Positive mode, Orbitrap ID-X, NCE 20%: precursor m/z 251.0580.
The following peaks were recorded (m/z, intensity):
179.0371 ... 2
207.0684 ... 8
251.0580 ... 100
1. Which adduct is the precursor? [M+H]+
2. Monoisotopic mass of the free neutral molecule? 250.0509
3. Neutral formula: C12H11ClN2O2
4. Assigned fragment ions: 207.0684 C11H12ClN2+
5. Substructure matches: carboxylic acid; benzene ring; pyrazole; aryl chloride
6. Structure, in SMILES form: c1cc(Cl)ccc1-n1ncc(C(=O)O)c1CC
